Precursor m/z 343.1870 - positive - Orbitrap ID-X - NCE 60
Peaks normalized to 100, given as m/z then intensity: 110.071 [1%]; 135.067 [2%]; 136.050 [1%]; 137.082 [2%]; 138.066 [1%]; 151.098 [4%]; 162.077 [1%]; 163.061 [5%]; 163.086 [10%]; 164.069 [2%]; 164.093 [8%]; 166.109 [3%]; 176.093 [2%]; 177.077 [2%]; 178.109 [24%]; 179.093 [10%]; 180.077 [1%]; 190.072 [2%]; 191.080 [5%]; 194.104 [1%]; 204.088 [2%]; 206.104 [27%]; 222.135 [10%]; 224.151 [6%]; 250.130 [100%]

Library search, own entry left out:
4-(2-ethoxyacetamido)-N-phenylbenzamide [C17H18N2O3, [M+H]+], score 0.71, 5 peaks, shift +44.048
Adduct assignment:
[M+H]+
What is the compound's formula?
C17H22N6O2
Top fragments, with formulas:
250.130 C11H16N5O2+; 206.104 C9H12N5O+; 178.109 C8H12N5+
Resolved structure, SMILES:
n1cc(NC(=O)Nc2ccccc2)c(N(C)C)nc1N1CCOCC1
